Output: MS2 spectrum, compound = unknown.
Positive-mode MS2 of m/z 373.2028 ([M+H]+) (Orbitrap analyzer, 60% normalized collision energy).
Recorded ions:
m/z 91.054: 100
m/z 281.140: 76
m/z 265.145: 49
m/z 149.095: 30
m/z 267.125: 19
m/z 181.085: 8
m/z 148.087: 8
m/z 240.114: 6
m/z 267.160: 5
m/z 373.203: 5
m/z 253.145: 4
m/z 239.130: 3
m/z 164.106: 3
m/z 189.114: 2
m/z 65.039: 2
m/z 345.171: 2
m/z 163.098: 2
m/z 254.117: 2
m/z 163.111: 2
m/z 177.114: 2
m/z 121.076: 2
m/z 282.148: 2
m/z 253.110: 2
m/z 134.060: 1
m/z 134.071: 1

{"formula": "C23H24N4O", "smiles": "c1ccc(CNc2nc(N3CCOc4ccccc43)nc3c2CCCC3)cc1"}
